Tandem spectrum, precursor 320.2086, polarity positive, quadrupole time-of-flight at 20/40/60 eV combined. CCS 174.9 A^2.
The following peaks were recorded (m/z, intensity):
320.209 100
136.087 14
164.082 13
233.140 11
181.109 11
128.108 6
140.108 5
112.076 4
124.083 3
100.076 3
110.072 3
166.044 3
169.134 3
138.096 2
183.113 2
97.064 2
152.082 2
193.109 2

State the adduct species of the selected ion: [M+H]+
What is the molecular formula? C16H25N5O2
Molecular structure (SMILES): Cc1nnc2n1CC(C(=O)NCC1(N3CCOCC3)CC1)CC2
